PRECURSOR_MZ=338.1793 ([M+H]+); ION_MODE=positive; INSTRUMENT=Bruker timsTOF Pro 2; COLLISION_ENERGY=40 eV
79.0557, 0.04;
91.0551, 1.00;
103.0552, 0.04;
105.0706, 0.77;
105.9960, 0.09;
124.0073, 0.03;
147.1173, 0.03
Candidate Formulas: C18H27NO3S (+2.5 ppm), C10H23N7O6 (+3.1 ppm), C11H24FN7O2S (+7.1 ppm), C15H23N5O4 (-8.8 ppm); 28 CHNOPSFCl formulas within 10 ppm
Formula: C18H27NO3S
Smiles: CC(NC(=O)CS(=O)(=O)C1CCCC1)C(C)(C)c1ccccc1
